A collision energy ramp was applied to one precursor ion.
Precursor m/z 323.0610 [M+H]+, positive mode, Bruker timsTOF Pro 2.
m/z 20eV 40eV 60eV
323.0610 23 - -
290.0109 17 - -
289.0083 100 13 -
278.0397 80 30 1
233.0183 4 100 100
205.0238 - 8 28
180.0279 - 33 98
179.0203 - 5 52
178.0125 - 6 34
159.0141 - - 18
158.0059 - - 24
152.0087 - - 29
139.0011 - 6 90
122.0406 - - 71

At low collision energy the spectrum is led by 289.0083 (C13H6FN2O3S+); at high energy, 233.0183 (C11H6FN2OS+) takes over.
Question: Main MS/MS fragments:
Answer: 289.0083 C13H6FN2O3S+, 278.0397 C12H9FN3O2S+, 233.0183 C11H6FN2OS+, 205.0238 C10H6FN2S+, 180.0279 C9H7FNS+, 178.0125 C9H5FNS+, 158.0059 C9H4NS+
Question: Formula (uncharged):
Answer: C13H11FN4O3S
Question: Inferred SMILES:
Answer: NC(=O)C(NC(=O)c1cnc(-c2ccccc2F)s1)C(N)=O
Question: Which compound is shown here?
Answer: 2-{[2-(2-fluorophenyl)-1,3-thiazol-5-yl]formamido}propanediamide
